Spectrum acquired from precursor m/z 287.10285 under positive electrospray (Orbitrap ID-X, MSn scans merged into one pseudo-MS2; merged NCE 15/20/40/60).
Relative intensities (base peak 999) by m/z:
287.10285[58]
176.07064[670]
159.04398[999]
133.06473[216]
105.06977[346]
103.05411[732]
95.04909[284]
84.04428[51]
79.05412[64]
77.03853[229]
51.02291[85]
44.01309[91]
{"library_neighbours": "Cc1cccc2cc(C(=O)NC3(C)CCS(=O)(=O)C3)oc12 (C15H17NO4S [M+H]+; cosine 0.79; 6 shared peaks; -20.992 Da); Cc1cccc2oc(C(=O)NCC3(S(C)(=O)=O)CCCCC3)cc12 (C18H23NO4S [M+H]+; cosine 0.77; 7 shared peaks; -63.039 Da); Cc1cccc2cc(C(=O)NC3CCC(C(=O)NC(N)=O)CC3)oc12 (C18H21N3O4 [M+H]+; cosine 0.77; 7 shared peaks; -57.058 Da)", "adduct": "[M+H]+", "neutral_mass": "286.0954", "candidate_formulas": "C15H14N2O4 (+0.8 ppm), C8H20ClN4O3P (-2.0 ppm), C8H11F5N6 (-3.4 ppm), C10H15ClN6O2 (+3.7 ppm); 18 CHNOPSFCl formulas within 5 ppm", "formula": "C15H14N2O4", "precursor_ion": "C15H15N2O4+", "diagnostic_ions": "77.03853 = phenyl", "smiles": "Cc1ccc2oc(C(=O)NC3CCC(=O)NC3=O)cc2c1"}
